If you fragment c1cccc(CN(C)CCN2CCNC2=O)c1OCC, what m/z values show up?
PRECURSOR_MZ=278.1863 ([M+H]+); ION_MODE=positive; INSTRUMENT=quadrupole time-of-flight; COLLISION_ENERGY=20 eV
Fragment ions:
m/z;RelativeIntensity;annotation
135.081;100;C9H11O+
278.187;39;C15H24N3O2+
113.072;5;C5H9N2O+
91.055;5;C7H7+
107.086;3;C8H11+
142.098;3;C6H12N3O+
247.145;3;C14H19N2O2+
